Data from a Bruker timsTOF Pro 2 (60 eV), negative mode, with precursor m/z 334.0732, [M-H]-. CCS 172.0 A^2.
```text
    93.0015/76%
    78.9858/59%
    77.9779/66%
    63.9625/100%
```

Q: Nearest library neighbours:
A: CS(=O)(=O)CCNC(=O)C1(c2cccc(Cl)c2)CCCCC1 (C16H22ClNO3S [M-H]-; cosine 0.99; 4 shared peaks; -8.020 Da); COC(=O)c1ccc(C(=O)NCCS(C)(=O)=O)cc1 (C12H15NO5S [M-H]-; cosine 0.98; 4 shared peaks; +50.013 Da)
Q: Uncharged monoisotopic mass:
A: 335.0803
Q: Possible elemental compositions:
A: C13H19Cl2N3O3 (+0.4 ppm), C14H16F3NO3S (+0.5 ppm), C16H17NO5S (-6.8 ppm), C12H13F4N5S (-6.9 ppm); 83 CHNOPSFCl formulas within 10 ppm
Q: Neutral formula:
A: C14H16F3NO3S
Q: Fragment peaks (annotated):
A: 93.0015 C2H5O2S-; 77.9779 CH2O2S-; 63.9625 O2S-
Q: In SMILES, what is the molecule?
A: CS(=O)(=O)CCNC(=O)C1(c2cccc(C(F)(F)F)c2)CC1
